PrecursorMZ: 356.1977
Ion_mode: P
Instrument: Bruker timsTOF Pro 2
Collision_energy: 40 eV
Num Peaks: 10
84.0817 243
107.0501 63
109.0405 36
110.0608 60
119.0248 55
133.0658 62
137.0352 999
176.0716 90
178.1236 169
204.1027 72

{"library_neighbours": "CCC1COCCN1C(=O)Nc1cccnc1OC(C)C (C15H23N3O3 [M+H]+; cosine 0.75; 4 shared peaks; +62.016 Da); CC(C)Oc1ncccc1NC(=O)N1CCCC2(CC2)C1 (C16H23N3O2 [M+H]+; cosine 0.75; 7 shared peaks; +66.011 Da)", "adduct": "[M+H]+", "neutral_mass": "355.1896", "candidate_formulas": "C11H27FN7O3P (+2.0 ppm), C20H25N3O3 (+2.3 ppm), C15H23F2N7O (-7.9 ppm), C17H27ClFN5 (-9.8 ppm); 43 CHNOPSFCl formulas within 10 ppm", "formula": "C20H25N3O3", "fragments": "204.1027 C12H14NO2+; 178.1236 C11H16NO+; 176.0716 C10H10NO2+; 137.0352 C6H5N2O2+; 133.0658 C9H9O+; 110.0608 C6H8NO+; 107.0501 C7H7O+; 84.0817 C5H10N+", "smiles": "CC(C)Oc1ncccc1NC(=O)N1CCC(Oc2ccccc2)CC1"}
